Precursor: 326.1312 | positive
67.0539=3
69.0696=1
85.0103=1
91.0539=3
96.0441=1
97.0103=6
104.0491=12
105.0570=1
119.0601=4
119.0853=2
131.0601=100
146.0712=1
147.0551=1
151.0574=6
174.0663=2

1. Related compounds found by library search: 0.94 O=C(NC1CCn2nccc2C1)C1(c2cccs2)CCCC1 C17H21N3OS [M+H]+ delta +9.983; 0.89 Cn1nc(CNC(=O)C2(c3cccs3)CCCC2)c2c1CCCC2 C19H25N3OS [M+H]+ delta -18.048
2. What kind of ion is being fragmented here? [M+H]+
3. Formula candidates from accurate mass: C10H23N5O3S2 (-0.9 ppm), C17H21ClFNO2 (-1.7 ppm), C19H20NO2P (+2.3 ppm), C18H19N3OS (-3.0 ppm), C9H18F2N7O2P (+3.6 ppm); 25 CHNOPSFCl formulas within 5 ppm
4. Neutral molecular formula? C18H19N3OS
5. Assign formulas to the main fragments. 131.0601 C8H7N2+; 104.0491 C7H6N+; 97.0103 C5H5S+
6. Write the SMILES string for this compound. O=C(NCc1cnn2ccccc12)C1(c2cccs2)CCCC1
7. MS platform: Orbitrap ID-X
8. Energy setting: NCE 60%
